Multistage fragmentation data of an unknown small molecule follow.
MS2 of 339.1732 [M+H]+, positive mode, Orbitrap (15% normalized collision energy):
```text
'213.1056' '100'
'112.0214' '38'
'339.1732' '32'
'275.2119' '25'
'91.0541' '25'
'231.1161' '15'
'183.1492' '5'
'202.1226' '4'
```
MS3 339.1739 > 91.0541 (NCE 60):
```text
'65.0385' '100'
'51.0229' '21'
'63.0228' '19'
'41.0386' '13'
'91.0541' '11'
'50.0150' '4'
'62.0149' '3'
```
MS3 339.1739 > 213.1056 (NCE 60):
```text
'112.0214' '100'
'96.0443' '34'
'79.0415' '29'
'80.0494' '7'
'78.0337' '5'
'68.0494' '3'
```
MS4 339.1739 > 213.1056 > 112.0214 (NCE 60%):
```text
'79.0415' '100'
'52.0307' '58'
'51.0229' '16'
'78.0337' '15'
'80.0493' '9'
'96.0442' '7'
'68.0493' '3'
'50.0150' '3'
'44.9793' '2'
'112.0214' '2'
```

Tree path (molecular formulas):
C17H27N2O3S+ -(C10H20N2O3S)-> C7H7+
C17H27N2O3S+ -(C7H10O2)-> C10H17N2OS+ -(C5H11NO)-> C5H6NS+
Give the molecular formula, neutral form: C17H26N2O3S. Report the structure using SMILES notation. CCN(CC)C(=O)C1CCN(S(=O)(=O)Cc2ccccc2)CC1.
